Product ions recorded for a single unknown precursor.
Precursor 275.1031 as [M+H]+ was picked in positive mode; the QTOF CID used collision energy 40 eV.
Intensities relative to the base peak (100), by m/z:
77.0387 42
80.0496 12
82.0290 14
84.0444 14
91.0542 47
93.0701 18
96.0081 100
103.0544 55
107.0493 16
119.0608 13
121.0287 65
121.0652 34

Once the [M+H]+ adduct is accounted for, M = 275.1031 - 1.0073 = 274.0958 Da.
10 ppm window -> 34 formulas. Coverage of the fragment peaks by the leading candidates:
C14H14N2O4 +1.7 ppm, 100%
C11H15FN2O5 -2.5 ppm, 100%
C9H15ClN6O2 +4.8 ppm, 100%
C8H15N6O3P +5.5 ppm, 100%
C14H15ClN4 -9.9 ppm, 70%
Equal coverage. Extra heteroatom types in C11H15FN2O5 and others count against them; C14H14N2O4 stands (+1.7 ppm, RDBE 9).
Fragment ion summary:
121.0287 C7H5O2+, loss of C7H10N2O2
103.0544 C8H7+, loss of C6H8N2O4
96.0081 C4H2NO2+, loss of C10H13NO2
91.0542 C7H7+, loss of C7H8N2O4
77.0387 C6H5+, loss of C8H10N2O4; phenyl
Here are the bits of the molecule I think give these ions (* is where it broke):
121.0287 *COc1ccccc1O*
96.0081 *C(=O)c1ccon1
77.0387 *c1ccccc1*
Hit: N-[(2,3-dihydro-1,4-benzodioxin-2-yl)methyl]-N-methyl-1,2-oxazole-3-carboxamide, C14H14N2O4, C1Oc2ccccc2OC1CN(C)C(=O)c1ccon1
